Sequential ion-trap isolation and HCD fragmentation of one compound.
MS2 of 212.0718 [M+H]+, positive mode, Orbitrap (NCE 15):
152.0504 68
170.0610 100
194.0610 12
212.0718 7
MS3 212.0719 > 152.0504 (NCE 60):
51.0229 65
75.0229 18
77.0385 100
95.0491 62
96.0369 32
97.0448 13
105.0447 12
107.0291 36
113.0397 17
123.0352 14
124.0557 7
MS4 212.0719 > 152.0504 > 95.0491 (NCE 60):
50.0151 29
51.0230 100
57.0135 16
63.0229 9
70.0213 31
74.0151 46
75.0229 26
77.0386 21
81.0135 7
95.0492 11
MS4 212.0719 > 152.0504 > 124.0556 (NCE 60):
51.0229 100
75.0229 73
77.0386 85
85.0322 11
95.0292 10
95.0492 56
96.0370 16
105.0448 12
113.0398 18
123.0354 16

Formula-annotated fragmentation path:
C10H11FNO3+ -(C2H4O2)-> C8H7FNO+ -(C2FN)-> C6H7O+
C10H11FNO3+ -(C2H4O2)-> C8H7FNO+ -(CO)-> C7H7FN+
{"formula": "C10H10FNO3", "smiles": "CC(=O)N(C)c1c(F)cccc1C(=O)O"}
